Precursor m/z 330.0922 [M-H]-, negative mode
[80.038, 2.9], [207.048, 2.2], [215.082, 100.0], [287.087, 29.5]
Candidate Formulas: C16H17N3O3S (+1.3 ppm), C13H15F6NO2 (-3.7 ppm), C9H20ClFN5O3P (+5.6 ppm), C18H15F2NO3 (-7.6 ppm); 66 CHNOPSFCl formulas within 10 ppm
Formula: C16H17N3O3S
Precursor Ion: C16H16N3O3S-
Fragments: 287.087 C15H15N2O2S-
Smiles: NC(=O)Cc1csc(NC(=O)C2(c3ccccc3)CCCO2)n1
Instrument: Bruker timsTOF Pro 2
Collision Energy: 40 eV
Ccs: 181.9
